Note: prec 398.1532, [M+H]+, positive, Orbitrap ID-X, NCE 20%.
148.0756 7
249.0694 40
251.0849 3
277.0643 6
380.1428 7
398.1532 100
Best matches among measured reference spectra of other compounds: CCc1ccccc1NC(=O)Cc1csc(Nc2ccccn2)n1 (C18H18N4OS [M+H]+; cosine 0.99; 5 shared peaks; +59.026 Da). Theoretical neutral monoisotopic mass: 397.1460. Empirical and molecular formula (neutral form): C21H23N3O3S. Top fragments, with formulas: 380.1428 C21H22N3O2S+, 277.0643 C13H13N2O3S+, 249.0694 C12H13N2O2S+, 148.0756 C9H10NO+. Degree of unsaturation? 12. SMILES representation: COc1ccc(OC)c(Nc2nc(CC(=O)Nc3cccc(C)c3C)cs2)c1.
